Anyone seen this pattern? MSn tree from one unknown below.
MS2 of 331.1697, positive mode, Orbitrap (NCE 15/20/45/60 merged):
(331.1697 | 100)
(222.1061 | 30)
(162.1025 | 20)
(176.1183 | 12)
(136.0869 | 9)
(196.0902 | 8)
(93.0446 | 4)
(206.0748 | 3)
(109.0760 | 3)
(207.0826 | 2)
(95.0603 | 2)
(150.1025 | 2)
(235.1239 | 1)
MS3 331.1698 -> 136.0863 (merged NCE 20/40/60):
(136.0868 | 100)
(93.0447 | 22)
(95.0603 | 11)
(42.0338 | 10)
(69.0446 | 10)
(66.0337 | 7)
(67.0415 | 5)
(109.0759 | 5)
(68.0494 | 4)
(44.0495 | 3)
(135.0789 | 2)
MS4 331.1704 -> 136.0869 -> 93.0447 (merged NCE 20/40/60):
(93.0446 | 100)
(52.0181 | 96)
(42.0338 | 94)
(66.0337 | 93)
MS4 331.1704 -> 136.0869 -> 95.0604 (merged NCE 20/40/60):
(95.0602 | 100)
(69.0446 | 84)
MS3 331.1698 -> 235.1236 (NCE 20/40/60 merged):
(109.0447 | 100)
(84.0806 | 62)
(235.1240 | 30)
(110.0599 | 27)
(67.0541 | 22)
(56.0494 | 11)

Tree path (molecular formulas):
C16H23N6S+ -(C9H13N3S)-> C7H10N3+ -(C2H5N)-> C5H5N2+
C16H23N6S+ -(C9H13N3S)-> C7H10N3+ -(C2H3N)-> C5H7N2+
{"adduct": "[M+H]+", "formula": "C16H22N6S", "smiles": "CCc1cc(N2CCN(c3ccnc(C)n3)CC2)nc(SC)n1"}
